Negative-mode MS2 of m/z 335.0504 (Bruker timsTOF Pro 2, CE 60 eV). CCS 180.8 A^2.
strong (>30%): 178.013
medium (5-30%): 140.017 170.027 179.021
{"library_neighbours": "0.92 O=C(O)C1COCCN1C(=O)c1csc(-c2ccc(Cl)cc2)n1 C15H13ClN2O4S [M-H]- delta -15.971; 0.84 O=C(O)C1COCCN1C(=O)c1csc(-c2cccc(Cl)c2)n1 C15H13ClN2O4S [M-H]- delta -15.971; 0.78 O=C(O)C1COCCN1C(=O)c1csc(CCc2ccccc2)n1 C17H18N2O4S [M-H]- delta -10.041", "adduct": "[M-H]-", "candidate_formulas": "C12H17ClF4O2S (+0.8 ppm), C15H13FN2O4S (-1.0 ppm), C16H17O4PS (-2.5 ppm), C10H16F4N2O2S2 (-3.7 ppm), C11H6F6N6 (+5.5 ppm); 117 CHNOPSFCl formulas within 10 ppm", "formula": "C15H13FN2O4S", "groups": "carboxylic acid; amide; benzene ring; morpholine; thiazole; aryl fluoride", "name": "4-[2-(4-fluorophenyl)-1,3-thiazole-4-carbonyl]morpholine-3-carboxylic acid", "smiles": "O=C(O)C1COCCN1C(=O)c1csc(-c2ccc(F)cc2)n1"}
